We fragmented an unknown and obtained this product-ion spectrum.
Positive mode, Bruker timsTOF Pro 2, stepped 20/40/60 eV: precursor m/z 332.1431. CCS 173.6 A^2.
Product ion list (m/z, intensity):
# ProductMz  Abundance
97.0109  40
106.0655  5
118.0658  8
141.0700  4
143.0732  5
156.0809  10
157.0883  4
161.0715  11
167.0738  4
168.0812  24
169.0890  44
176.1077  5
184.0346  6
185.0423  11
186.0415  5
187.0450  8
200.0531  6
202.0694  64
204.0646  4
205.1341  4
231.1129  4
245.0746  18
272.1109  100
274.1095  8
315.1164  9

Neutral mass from [M+H]+: 332.1431 - 1.0073 = 331.1358 Da.
Searched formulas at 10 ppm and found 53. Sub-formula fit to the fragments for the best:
C8H23FN7O2PS +0.8 ppm, 89%
C17H21N3O2S +1.1 ppm, 97%
C9H25N5O4S2 +3.1 ppm, 76%
C10H18FN9OS +5.8 ppm, 96%
Rather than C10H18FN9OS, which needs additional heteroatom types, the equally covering C17H21N3O2S is selected (+1.1 ppm, RDBE 9).
What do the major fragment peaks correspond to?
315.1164 C17H19N2O2S+, loss of ammonia (H3N)
245.0746 C13H13N2OS+, loss of C4H9NO
161.0715 C9H9N2O+, loss of C8H13NOS
156.0809 C11H10N+, loss of C6H12N2O2S
97.0109 C5H5S+, loss of C12H17N3O2
Suggested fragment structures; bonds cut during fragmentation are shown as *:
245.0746 *c1cccc(CNC(=O)NCc2cccs2)c1
97.0109 *Cc1cccs1
Hence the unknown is CCCC(=O)Nc1cccc(CNC(=O)NCc2cccs2)c1, corresponding to C17H21N3O2S.
